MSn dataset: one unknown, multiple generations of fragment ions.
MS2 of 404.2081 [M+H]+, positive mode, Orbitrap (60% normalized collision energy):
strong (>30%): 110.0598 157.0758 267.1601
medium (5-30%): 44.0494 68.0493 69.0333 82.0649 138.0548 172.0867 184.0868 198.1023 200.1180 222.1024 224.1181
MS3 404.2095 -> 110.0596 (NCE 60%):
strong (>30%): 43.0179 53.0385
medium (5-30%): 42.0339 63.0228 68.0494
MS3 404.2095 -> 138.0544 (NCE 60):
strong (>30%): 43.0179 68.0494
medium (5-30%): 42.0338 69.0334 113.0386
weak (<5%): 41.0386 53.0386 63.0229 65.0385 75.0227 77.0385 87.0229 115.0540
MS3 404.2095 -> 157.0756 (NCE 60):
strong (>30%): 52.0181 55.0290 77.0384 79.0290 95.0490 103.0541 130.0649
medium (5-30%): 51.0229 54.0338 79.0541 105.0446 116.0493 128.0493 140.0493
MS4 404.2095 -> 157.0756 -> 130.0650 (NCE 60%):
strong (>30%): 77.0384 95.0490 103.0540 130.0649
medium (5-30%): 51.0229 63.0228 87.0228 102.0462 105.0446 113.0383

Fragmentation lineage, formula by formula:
C23H26N5O2+ -(C17H18N4O)-> C6H8NO+
C23H26N5O2+ -(C16H18N4)-> C7H8NO2+
C23H26N5O2+ -(C13H17N3O2)-> C10H9N2+ -(CHN)-> C9H8N+
1. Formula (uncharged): C23H25N5O2
2. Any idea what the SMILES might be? Cc1noc(C)c1CC(=O)N1CC2CN(c3ccc(-c4ccccc4)nn3)CC2C1
